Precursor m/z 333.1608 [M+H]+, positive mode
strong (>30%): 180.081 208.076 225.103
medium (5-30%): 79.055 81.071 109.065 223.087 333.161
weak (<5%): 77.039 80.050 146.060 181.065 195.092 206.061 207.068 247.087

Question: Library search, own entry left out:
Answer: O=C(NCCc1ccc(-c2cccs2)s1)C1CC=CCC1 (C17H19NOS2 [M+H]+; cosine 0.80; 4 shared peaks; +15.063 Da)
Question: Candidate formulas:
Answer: C20H25ClO2 (-2.4 ppm), C21H20N2O2 (+3.1 ppm), C13H25ClN6S (-4.4 ppm); 51 CHNOPSFCl formulas within 10 ppm
Question: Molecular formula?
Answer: C21H20N2O2
Question: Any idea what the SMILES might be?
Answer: O=C(NC(c1cccnc1)c1cc2ccccc2o1)C1C2CCCC21
Question: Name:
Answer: N-[(1-benzofuran-2-yl)(pyridin-3-yl)methyl]bicyclo[3.1.0]hexane-6-carboxamide
Question: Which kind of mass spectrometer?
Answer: Bruker timsTOF Pro 2
Question: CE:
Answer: 40 eV
Question: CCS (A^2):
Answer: 192.8
